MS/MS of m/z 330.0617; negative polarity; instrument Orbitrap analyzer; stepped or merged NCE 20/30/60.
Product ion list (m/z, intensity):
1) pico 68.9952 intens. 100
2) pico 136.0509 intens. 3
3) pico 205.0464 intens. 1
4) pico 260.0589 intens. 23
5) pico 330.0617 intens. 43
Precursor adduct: [M-H]-
Which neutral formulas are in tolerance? C11H14ClN5O5 (+1.9 ppm), C14H13ClF3N3O (-2.9 ppm), C11H16F3NO5S (-3.5 ppm); 40 CHNOPSFCl formulas within 5 ppm
Which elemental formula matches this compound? C14H13ClF3N3O
Best-matching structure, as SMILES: Cc1nn(Cc2ccccc2Cl)c(C)c1NC(=O)C(F)(F)F
